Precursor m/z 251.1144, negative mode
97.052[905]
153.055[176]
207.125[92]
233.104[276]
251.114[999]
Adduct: [M-H]-
Candidate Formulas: C11H24O2S2 (-0.4 ppm), C6H17ClN8O (+1.2 ppm), C11H16N4O3 (-2.2 ppm); 6 CHNOPSFCl formulas within 5 ppm
Formula: C11H16N4O3
Fragments: 233.104 C11H13N4O2-; 207.125 C10H15N4O-; 153.055 C8H9O3-; 97.052 C3H5N4-
Smiles: Cc1nc(NC(=O)C2CCCC(C(=O)O)C2)n[nH]1
Instrument: Orbitrap ID-X
Collision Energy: NCE 20
